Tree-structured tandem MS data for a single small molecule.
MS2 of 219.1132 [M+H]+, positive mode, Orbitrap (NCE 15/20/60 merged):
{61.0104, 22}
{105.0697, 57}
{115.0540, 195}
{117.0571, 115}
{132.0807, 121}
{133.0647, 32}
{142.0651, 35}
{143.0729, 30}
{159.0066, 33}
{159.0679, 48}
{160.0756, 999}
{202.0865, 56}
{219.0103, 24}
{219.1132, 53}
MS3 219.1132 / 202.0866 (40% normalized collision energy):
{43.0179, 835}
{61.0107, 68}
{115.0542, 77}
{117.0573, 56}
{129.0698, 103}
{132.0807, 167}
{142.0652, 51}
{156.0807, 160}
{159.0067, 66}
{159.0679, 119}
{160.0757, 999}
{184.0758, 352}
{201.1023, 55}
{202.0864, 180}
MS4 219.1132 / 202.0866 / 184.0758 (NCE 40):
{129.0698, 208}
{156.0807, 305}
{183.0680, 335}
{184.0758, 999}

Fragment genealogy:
C12H15N2O2+, minus H3N gives C12H12NO2+, minus H2O gives C12H10NO+
Question: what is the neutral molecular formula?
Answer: C12H14N2O2
Question: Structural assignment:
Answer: CC(=O)NCCc1c[nH]c2ccc(O)cc12
Question: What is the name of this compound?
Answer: N-Acetyl-5-hydroxytryptamine
Question: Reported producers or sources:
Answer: Homo sapiens
